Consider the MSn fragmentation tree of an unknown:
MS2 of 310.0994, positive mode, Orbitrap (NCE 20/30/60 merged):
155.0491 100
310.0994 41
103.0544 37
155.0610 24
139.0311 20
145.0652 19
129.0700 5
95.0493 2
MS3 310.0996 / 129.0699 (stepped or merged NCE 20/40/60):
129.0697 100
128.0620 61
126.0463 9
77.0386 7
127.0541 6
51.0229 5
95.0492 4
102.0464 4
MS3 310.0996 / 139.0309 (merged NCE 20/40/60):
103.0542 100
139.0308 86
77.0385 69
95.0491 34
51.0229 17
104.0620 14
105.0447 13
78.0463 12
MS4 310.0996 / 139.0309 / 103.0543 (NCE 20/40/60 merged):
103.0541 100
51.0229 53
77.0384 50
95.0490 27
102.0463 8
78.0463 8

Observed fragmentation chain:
C19H17ClNO+, minus C9H8ClNO gives C10H9+
C19H17ClNO+, minus C11H9NO gives C8H8Cl+, minus ClH gives C8H7+
1. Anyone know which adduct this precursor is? [M+H]+
2. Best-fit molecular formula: C19H16ClNO
3. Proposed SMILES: O=C(NCCc1cccc(Cl)c1)c1cccc2ccccc12
4. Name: N-[2-(3-chlorophenyl)ethyl]-1-naphthamide
